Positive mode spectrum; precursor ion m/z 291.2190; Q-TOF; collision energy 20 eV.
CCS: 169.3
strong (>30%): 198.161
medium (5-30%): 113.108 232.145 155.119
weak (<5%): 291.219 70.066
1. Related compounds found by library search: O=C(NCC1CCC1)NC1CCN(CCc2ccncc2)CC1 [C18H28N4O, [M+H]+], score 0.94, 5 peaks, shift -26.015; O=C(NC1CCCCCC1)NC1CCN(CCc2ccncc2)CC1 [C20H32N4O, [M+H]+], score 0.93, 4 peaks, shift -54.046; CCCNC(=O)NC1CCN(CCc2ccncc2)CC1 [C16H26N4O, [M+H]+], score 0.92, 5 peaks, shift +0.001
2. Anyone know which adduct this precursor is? [M+H]+
3. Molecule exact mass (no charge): 290.2107
4. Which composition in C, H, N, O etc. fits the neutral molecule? C16H26N4O
5. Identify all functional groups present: tertiary amine; urea; pyridine; piperidine
6. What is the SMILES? CC(C)NC(=O)NC1CCN(CCc2ccncc2)CC1
